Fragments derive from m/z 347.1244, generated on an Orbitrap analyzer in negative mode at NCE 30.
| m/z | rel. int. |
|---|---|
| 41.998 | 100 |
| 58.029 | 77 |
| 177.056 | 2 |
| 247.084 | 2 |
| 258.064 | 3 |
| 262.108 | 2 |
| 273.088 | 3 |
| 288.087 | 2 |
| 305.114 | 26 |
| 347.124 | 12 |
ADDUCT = [M-H]-
NEUTRAL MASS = 348.1321
CANDIDATE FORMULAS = C20H25ClOS (+0.6 ppm), C15H22F2N2O3S (-0.7 ppm), C17H20N2O6 (-1.3 ppm), C11H21N6O5P (+1.6 ppm), C17H23ClF2O3 (+3.7 ppm); 41 CHNOPSFCl formulas within 5 ppm
FORMULA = C17H20N2O6
FRAGMENTS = 305.114 C15H17N2O5-, 58.029 C2H4NO-, 41.998 CNO-
GROUPS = ester; amide; imide; methoxy; urea; benzene ring
NAME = methyl 3-acetyl-4-(3,4-dimethoxyphenyl)-6-methyl-2-oxo-1,2,3,4-tetrahydropyrimidine-5-carboxylate
SMILES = COC(=O)C1=C(C)NC(=O)N(C(C)=O)C1c1ccc(OC)c(OC)c1
